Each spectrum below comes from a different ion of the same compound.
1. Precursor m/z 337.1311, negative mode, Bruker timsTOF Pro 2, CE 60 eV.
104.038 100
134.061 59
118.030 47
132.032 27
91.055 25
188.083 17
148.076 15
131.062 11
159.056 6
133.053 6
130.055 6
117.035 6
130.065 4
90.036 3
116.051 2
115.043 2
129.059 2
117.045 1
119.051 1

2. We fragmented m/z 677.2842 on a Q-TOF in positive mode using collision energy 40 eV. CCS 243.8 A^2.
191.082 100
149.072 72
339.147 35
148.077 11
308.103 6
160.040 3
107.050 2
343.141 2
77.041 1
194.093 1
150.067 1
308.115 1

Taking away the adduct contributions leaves 338.1384 from 337.1311 as [M-H]-; 338.1385 from 677.2842 as [2M+H]+.
1. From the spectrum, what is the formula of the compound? C18H18N4O3
2. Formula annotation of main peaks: from the [2M+H]+ precursor, 339.147 C18H19N4O3+; 308.103 C17H14N3O3+; 160.040 C9H6NO2+; 149.072 C8H9N2O+; 148.077 C9H10NO+
3. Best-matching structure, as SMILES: CNC(=O)c1ccc(CNc2nc(-c3cccc(OC)c3)no2)cc1
4. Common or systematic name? 4-({[3-(3-methoxyphenyl)-1,2,4-oxadiazol-5-yl]amino}methyl)-N-methylbenzamide
